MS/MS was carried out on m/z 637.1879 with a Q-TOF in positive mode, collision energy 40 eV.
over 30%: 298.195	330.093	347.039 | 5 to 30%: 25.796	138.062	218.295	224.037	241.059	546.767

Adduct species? [2M+Na]+. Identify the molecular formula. C14H17N3O3S. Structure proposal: C1(CSc2nnc(-c3ccoc3C)o2)CCCN(C)C1=O.
